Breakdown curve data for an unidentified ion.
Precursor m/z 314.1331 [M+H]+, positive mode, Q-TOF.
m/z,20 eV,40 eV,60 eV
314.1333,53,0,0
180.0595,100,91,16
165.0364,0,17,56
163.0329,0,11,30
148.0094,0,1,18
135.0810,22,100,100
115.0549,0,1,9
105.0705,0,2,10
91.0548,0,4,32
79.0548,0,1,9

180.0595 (C8H10N3S+) is most intense at low collision energy but is overtaken by 135.0810 (C9H11O+) at high collision energy.
{"fragments": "180.0595 C8H10N3S+, 163.0329 C8H7N2S+, 148.0094 C7H4N2S+, 135.0810 C9H11O+, 105.0705 C8H9+, 91.0548 C7H7+", "formula": "C17H19N3OS", "smiles": "CCc1cc2c(NCc3cc(C)c(O)c(C)c3)ncnc2s1", "name": "4-[({6-ethylthieno[2,3-d]pyrimidin-4-yl}amino)methyl]-2,6-dimethylphenol"}
